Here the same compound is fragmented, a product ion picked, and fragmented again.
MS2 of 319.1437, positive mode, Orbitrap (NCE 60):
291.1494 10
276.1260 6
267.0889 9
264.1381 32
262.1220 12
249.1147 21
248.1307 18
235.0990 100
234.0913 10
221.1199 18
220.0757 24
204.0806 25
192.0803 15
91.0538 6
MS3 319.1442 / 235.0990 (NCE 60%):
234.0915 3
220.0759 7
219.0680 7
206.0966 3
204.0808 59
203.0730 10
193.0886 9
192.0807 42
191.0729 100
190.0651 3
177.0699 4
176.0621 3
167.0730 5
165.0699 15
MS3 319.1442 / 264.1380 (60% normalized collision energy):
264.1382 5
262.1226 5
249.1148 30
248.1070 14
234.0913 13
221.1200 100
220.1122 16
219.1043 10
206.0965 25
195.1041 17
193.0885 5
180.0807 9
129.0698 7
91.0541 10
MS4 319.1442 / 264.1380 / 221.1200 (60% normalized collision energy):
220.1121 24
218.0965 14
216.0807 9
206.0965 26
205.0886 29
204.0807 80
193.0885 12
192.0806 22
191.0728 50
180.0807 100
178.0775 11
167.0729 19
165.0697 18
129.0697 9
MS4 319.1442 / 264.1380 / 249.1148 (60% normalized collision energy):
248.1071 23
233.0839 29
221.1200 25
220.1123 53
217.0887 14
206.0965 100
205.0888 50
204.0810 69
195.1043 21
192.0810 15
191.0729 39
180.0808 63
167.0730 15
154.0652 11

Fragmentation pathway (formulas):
C20H19N2O2+, minus C4H6NO gives C16H13NO+
C20H19N2O2+, minus C2HNO gives C18H18NO+, minus C2H3O gives C16H15N+
C20H19N2O2+, minus C2HNO gives C18H18NO+, minus CH3 gives C17H15NO+
Adduct	[M+H]+
Formula	C20H18N2O2
Smiles	COc1cccc(-c2cc(C(=O)NC3CC3)c3ccccc3n2)c1
